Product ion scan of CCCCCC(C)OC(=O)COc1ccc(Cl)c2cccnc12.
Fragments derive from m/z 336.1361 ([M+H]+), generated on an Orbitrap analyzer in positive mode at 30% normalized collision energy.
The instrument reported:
<pre>
57.070,5 C4H9+
179.013,18
192.021,28 C10H7ClNO+
220.016,5 C11H7ClNO2+
238.027,100 C11H9ClNO3+
</pre>
